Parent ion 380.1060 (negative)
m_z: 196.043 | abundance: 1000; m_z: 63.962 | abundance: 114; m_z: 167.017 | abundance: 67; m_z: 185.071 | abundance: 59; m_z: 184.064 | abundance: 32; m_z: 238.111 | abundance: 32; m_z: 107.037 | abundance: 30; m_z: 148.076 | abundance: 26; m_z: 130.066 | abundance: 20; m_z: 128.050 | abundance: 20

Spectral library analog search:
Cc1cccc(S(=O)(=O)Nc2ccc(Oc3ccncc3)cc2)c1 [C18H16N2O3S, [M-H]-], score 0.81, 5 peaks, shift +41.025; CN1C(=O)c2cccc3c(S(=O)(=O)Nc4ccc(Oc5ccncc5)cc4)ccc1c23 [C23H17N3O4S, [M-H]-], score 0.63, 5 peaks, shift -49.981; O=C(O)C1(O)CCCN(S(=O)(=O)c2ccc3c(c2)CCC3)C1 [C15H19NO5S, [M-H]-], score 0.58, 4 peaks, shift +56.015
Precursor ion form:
[M-H]-
Chemical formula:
C20H19N3O3S
For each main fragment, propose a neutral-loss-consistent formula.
196.043 C9H10NO2S-; 185.071 C11H9N2O-; 184.064 C11H8N2O-; 167.017 C8H7O2S-; 63.962 O2S-
Putative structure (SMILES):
O=S(=O)(Nc1ccc(Oc2cccnc2)cc1)c1ccc2c(c1)CNCC2
Instrument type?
Orbitrap ID-X
Collision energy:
60% (normalized)
